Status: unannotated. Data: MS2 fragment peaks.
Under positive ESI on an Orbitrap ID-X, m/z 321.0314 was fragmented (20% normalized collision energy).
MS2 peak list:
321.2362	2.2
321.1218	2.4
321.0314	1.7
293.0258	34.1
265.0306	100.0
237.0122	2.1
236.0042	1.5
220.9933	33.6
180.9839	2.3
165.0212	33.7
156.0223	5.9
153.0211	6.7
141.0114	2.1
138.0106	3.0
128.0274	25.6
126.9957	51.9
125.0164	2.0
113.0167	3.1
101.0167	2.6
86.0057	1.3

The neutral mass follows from [M+H]+ as 321.0314 - 1.0073 = 320.0241 Da.
Taking C12H9ClN6OS from the 52 candidates at 5 ppm (-1.8 ppm error, RDBE 11).
Top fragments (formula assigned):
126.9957 C4H3N2OS+, loss of C8H7ClN4
113.0167 C4H5N2S+, loss of C8H5ClN4O
Which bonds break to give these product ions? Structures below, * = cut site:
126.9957 *C(=O)Nc1nccs1
Formula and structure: C12H9ClN6OS; O=C(Cn1nnnc1-c1ccc(Cl)cc1)Nc1nccs1
